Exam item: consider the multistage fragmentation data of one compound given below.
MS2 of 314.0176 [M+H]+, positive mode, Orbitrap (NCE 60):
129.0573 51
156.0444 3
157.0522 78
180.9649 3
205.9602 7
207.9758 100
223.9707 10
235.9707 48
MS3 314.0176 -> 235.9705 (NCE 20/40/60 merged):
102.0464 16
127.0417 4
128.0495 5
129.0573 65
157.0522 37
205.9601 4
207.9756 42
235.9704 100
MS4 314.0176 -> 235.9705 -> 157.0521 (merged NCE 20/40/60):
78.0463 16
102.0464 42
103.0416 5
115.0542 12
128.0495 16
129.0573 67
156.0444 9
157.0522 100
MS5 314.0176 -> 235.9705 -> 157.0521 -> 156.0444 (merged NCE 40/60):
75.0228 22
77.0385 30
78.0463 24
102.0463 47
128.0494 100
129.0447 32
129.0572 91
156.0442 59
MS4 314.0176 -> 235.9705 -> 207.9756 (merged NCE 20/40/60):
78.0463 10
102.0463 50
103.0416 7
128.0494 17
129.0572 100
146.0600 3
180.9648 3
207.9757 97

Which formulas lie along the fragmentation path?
C16H13BrNO+ -(C6H6)-> C10H7BrNO+ -(Br)-> C10H7NO+ -(H)-> C10H6NO+
C16H13BrNO+ -(C6H6)-> C10H7BrNO+ -(CO)-> C9H7BrN+
Which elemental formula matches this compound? C16H12BrNO
Can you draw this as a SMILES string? c1(Cc2cc3cc(Br)ccc3[nH]c2=O)ccccc1
